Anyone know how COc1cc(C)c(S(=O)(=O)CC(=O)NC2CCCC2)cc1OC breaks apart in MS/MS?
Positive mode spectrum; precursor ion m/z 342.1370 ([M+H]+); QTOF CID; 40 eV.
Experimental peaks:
81.0699   3%
91.0549   7% [C7H7+]
107.0499   3% [C7H7O+]
109.0654   19% [C7H9O+]
131.0866   17%
136.0533   2% [C8H8O2+]
137.0606   51% [C8H9O2+]
150.0683   8% [C9H10O2+]
151.0756   9% [C9H11O2+]
152.0841   100% [C9H12O2+]
165.0915   14%
167.0711   2%
196.1092   2%
